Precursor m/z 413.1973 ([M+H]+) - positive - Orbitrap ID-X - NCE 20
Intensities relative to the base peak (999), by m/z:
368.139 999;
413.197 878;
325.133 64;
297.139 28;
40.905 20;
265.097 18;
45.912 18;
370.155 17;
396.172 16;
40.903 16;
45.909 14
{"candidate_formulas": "C25H24N4O2 (+0.2 ppm), C11H29N10O3PS (+4.3 ppm), C10H22F6N10O (+4.4 ppm), C16H31Cl2FN6O (-4.9 ppm); 59 CHNOPSFCl formulas within 5 ppm", "formula": "C25H24N4O2", "groups": "amide, tertiary amine, benzene ring, indole", "smiles": "CN(C)Cc1cccc(N=C(c2ccccc2)c2c(O)[nH]c3cc(C(N)=O)ccc23)c1"}
